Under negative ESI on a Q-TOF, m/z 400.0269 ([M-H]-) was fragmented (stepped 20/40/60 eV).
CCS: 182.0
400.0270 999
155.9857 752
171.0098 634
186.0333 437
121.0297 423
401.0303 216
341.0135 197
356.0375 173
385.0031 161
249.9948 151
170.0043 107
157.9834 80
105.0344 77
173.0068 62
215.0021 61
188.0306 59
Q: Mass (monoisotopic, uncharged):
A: 401.0336
Q: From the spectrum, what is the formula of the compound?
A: C16H16ClNO7S
Q: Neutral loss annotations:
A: CH3 (a methyl radical) to 385.0031; CO2 (carbon dioxide) to 356.0375
Q: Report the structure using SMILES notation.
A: COc1cc(OC)c(NS(=O)(=O)c2cc(C(=O)O)ccc2OC)cc1Cl
Q: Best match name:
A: 3-[(5-chloro-2,4-dimethoxyphenyl)sulfamoyl]-4-methoxybenzoic acid
